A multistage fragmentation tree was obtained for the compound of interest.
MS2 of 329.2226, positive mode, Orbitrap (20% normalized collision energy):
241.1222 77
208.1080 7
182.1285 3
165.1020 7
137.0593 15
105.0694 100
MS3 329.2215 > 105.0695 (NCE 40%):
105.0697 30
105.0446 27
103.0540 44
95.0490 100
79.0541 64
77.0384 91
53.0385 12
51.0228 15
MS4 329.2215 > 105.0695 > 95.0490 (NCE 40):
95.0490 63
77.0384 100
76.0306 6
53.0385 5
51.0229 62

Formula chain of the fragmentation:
C20H29N2O2+ -(C12H20N2O2)-> C8H9+
Note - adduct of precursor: [M+H]+. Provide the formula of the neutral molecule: C20H28N2O2. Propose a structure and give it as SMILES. COc1cc(CNCCN(C)C)ccc1OCCc1ccccc1.
